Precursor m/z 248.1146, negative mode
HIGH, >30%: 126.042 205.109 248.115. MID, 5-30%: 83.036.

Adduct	[M-H]-
Neutral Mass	249.1226
Candidate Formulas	C6H16ClN9 (+0.6 ppm), C11H15N5O2 (-2.8 ppm), C11H20FNO2S (+8.0 ppm); 9 CHNOPSFCl formulas within 10 ppm
Formula	C11H15N5O2
Fragments	205.109 C10H13N4O-; 126.042 C3H4N5O-; 83.036 C2H3N4-
Smiles	NC(=O)c1[nH]nnc1NC(=O)CC1=CCCCC1
Instrument	Bruker timsTOF Pro 2
Collision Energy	20 eV
Ccs	168.7
